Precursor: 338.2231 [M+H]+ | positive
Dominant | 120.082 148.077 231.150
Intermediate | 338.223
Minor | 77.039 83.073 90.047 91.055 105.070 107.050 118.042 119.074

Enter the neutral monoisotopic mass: 337.2154
Formulas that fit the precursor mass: C21H27N3O (+1.2 ppm), C16H27F4N3 (+5.1 ppm), C15H29F2N3O3 (-5.6 ppm), C14H24FN9 (+5.8 ppm); 18 CHNOPSFCl formulas within 10 ppm
Empirical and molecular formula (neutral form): C21H27N3O
Formula, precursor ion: C21H28N3O+
Structural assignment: CNC(=O)c1ccc(CN2CCC(Nc3cccc(C)c3)CC2)cc1
What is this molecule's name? N-methyl-4-({4-[(3-methylphenyl)amino]piperidin-1-yl}methyl)benzamide
Instrument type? Bruker timsTOF Pro 2
Which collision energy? stepped 20/40/60 eV
CCS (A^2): 187.2
